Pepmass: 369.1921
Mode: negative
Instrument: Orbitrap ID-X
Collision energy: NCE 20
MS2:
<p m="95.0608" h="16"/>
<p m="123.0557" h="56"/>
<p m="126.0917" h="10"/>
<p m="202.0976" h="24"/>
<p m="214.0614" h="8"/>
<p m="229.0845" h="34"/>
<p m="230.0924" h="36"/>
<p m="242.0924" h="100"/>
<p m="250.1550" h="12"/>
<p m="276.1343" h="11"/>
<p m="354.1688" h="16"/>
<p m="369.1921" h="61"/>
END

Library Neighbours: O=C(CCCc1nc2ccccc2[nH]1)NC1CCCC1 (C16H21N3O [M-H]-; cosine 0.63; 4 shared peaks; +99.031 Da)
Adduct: [M-H]-
Formula: C20H26N4O3
Fragments: 242.0924 C13H12N3O2-, 230.0924 C12H12N3O2-, 123.0557 C6H7N2O-
Smiles: Cc1c(NC(=O)CNC(=O)C2CCCCC2)c(=O)n(-c2ccccc2)n1C
